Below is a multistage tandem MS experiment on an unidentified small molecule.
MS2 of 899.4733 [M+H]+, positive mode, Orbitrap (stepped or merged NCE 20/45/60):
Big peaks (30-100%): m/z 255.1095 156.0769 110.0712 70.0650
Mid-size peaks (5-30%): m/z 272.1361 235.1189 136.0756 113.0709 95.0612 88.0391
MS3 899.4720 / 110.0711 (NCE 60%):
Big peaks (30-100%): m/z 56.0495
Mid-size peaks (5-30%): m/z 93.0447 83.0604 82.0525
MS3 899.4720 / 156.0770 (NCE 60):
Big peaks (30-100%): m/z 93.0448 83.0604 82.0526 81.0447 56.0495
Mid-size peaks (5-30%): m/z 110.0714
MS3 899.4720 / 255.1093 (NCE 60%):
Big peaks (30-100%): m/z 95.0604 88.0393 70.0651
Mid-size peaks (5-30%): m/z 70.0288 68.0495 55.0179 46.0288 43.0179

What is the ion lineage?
C41H63N12O11+, minus C31H48N8O7 gives C10H15N4O4+
Suggest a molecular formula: C41H62N12O11
Ontology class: Organic acids and derivatives > Carboxylic acids and derivatives > Amino acids, peptides, and analogues
Identify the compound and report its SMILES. CCC(C)C(NC(=O)C(Cc1ccc(O)cc1)NC(=O)C(NC(=O)C(CCCN=C(N)N)NC(=O)C(N)CC(=O)O)C(C)C)C(=O)NC(Cc1cnc[nH]1)C(=O)N1CCCC1C(=O)O
Name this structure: Angiotensin (1-7)
